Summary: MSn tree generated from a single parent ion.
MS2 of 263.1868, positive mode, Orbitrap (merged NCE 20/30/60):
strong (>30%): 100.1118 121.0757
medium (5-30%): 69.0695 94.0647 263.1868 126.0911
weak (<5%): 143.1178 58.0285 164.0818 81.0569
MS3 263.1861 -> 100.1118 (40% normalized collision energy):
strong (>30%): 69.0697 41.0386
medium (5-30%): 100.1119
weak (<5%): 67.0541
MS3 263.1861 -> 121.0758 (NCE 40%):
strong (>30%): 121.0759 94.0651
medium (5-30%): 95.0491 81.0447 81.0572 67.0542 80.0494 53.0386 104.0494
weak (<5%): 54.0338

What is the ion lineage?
C14H23N4O+ -(C8H9N3O)-> C6H14N+
C14H23N4O+ -(C7H14N2O)-> C7H9N2+
adduct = [M+H]+
formula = C14H22N4O
smiles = CN(C(=O)NC1CCc2cn[nH]c2C1)C1CCCC1
